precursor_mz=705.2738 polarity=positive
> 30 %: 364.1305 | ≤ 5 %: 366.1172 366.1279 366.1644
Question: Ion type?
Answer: [2M+Na]+
Question: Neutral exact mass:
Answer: 341.1409
Question: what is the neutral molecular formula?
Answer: C15H23N3O4S
Question: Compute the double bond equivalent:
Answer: 6
Question: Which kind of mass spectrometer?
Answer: Bruker timsTOF Pro 2
Question: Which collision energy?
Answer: stepped 20/40/60 eV
Question: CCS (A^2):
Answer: 248.7
